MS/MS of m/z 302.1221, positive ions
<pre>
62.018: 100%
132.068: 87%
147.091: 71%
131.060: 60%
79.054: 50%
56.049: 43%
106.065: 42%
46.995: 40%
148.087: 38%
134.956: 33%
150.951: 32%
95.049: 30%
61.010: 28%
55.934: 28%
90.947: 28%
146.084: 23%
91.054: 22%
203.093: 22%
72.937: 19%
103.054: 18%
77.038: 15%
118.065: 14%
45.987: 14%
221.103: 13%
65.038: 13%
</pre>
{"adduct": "[M+H]+", "neutral_mass": "301.1150", "formula": "C12H14F3N5O", "groups": "amide; pyrazole; trifluoromethyl", "smiles": "Cc1nn(C)c(C)c1-c1cc(C(=O)NCC(F)(F)F)[nH]n1", "instrument": "Orbitrap ID-X", "collision_energy": "NCE 60"}
